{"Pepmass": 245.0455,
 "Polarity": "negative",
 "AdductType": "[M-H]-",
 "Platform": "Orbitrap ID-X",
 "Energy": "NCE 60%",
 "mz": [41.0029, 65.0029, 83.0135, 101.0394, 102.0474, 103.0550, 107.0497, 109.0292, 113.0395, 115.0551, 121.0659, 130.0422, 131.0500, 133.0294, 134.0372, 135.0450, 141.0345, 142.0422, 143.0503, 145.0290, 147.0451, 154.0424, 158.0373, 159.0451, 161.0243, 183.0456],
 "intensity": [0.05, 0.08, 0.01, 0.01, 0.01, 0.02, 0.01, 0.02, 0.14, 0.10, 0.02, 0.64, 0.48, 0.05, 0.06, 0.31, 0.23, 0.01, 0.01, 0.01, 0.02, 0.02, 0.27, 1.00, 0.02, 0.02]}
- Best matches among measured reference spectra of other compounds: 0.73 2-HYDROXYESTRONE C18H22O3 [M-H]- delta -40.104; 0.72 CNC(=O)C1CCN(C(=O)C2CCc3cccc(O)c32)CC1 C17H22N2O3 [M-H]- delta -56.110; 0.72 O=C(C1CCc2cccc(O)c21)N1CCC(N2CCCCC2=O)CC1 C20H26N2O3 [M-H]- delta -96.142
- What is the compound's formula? C13H10O5
- Major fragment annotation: 135.0450 C8H7O2-, 134.0372 C8H6O2-, 133.0294 C8H5O2-, 65.0029 C4HO-
- Compound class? Benzenediols
- What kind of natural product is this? Shikimates and Phenylpropanoids; Styrylpyrones; Kavalactones and derivatives
- Structure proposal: O=c1cc(O)cc(C=Cc2ccc(O)c(O)c2)o1
- State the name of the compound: hispidin
